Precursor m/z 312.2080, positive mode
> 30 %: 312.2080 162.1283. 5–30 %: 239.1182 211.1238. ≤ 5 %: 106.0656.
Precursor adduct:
[M+H]+
Candidate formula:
C19H25N3O
Any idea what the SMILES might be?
c1(C(C(=O)NCCc2ccccn2)N(CC)CC)ccccc1
MS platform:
Bruker timsTOF Pro 2
Which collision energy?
20 eV
Collision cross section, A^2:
174.8
